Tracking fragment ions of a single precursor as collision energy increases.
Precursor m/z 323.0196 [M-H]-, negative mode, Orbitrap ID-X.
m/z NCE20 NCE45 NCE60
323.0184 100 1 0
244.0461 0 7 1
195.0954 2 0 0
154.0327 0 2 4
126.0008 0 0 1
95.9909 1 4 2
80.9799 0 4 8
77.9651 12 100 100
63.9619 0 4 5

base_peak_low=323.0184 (C10H15N2O4S3-); base_peak_high=77.9651 (NO2S-)
Question: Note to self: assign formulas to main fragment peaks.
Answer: 77.9651 NO2S-
Question: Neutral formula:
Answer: C10H16N2O4S3
Question: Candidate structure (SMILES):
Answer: CCNC1CC(C)S(=O)(=O)c2sc(S(N)(=O)=O)cc21
Question: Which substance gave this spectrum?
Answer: dorzolamide
